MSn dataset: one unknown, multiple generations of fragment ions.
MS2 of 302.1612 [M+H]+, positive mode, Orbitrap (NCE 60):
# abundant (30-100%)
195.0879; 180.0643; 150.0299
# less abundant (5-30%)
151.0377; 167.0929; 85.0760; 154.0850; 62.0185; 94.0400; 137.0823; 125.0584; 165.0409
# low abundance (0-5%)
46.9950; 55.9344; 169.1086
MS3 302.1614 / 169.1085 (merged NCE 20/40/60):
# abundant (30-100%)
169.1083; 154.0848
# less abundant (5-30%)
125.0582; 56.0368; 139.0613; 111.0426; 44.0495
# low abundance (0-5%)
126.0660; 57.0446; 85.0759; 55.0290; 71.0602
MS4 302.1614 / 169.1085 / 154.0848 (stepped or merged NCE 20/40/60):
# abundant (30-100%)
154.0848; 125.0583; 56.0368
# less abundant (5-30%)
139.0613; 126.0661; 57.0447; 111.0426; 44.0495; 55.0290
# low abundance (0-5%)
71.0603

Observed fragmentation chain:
C15H20N5O2+, minus C8H7NO gives C7H13N4O+, minus CH3 gives C6H10N4O+
1. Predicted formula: C15H19N5O2
2. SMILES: COc1ncc(NC(=O)Nc2cccc(C)c2)c(N(C)C)n1
